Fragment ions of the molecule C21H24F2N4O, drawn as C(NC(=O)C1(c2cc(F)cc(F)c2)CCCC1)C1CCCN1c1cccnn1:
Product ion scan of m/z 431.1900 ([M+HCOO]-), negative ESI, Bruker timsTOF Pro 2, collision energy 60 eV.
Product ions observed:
tall: 153.052 [C9H7F2-] 179.068 [C11H9F2-] 181.084 [C11H11F2-]. medium: 113.020 [C6H3F2-].
